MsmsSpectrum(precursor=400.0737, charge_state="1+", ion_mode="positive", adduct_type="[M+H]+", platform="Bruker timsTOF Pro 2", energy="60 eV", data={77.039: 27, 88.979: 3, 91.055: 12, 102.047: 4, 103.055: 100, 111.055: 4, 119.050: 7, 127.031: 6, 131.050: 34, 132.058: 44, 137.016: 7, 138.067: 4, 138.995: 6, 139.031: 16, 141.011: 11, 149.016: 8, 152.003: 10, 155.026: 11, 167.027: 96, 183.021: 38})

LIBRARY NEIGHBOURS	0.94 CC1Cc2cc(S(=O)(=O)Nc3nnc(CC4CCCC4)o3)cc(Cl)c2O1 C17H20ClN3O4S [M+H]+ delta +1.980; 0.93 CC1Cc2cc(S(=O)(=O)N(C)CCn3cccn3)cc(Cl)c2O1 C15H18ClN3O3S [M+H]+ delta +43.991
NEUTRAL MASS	399.0656
CANDIDATE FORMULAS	C16H18ClN3O5S (+2.1 ppm), C15H20Cl2FNO6 (+3.1 ppm), C11H22Cl2F2N3O4P (-7.2 ppm); 207 CHNOPSFCl formulas within 10 ppm
FORMULA	C16H18ClN3O5S
DIAGNOSTIC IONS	91.055 = benzyl/tropylium; 77.039 = phenyl
SMILES	Cc1nnc(C2CN(S(=O)(=O)c3cc(Cl)c4c(c3)CC(C)O4)CCO2)o1
